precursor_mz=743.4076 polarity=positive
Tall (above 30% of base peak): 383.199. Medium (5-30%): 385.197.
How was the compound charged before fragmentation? [2M+Na]+. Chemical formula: C17H32N2O4S. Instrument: Bruker timsTOF Pro 2. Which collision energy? stepped 20/40/60 eV. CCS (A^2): 267.4.
